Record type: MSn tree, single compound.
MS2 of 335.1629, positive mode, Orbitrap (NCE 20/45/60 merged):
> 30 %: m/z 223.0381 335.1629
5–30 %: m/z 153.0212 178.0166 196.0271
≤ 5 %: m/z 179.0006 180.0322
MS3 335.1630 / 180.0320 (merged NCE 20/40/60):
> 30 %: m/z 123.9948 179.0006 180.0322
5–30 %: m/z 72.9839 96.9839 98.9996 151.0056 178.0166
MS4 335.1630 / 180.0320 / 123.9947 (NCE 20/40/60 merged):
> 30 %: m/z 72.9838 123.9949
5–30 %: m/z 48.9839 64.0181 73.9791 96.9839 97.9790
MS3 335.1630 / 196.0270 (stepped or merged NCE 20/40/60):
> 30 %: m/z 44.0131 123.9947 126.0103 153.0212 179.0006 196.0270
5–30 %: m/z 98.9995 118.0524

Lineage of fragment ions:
C17H24ClN4O+, minus C9H17NO gives C8H7ClN3+, minus C2H4N2 gives C6H3ClN+
{"adduct": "[M+H]+", "formula": "C17H23ClN4O", "smiles": "CC(C)(C)CC(C)(C)NC(=O)c1cc(-n2cnnc2)ccc1Cl"}
